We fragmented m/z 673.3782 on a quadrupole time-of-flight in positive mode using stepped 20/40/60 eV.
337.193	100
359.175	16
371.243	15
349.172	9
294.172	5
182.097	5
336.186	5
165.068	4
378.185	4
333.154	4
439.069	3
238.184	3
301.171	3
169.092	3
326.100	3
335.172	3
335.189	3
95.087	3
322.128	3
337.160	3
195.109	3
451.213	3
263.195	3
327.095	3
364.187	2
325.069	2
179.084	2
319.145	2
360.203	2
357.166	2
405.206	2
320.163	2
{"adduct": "[2M+H]+", "neutral_mass": "336.1849", "formula": "C18H25FN2O3", "smiles": "CC1CC(CNC(=O)NCc2cccc(OC3CC3)c2F)C(C)O1"}
